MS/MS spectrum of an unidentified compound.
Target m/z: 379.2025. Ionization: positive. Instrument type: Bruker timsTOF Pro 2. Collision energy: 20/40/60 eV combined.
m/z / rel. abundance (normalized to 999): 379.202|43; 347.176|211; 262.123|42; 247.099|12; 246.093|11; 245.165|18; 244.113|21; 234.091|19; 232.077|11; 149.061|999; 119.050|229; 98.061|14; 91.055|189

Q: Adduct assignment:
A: [M+H]+
Q: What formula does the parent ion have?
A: C23H27N2O3+
Q: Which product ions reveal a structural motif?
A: 91.055 = benzyl/tropylium
Q: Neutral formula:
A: C23H26N2O3
Q: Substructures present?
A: amide; lactam; methoxy; benzene ring
Q: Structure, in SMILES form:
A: COCc1ccccc1C(=O)N1CC(CCN2CCCC2=O)c2ccccc21
